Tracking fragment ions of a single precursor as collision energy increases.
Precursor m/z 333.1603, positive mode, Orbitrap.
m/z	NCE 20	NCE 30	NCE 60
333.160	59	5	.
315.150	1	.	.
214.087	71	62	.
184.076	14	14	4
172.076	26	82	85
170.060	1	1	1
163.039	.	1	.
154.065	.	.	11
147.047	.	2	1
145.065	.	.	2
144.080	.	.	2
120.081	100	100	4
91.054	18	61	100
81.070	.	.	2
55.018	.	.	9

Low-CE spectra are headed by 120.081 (C8H10N+); high-CE spectra are headed by 91.054 (C7H7+).
{"adduct": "[M+H]+", "fragments": "214.087 C13H12NO2+; 184.076 C12H10NO+; 172.076 C11H10NO+; 154.065 C11H8N+; 120.081 C8H10N+; 91.054 C7H7+", "formula": "C21H20N2O2", "class": "Organoheterocyclic compounds > Benzoxazines", "smiles": "CC(=O)Nc1cccc2ccc3c(c12)CN(Cc1ccccc1)CO3"}
